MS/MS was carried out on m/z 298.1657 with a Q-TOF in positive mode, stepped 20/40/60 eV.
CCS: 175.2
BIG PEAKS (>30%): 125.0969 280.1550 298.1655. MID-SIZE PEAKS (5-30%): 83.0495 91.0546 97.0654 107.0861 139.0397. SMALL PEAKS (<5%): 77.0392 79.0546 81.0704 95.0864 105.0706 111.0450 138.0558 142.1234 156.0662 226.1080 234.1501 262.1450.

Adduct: [M+H]+
Formula: C15H23NO5
Smiles: CC1(C)C(NC(=O)C2=CC(O)C(O)C(O)C2)C2CCOC21
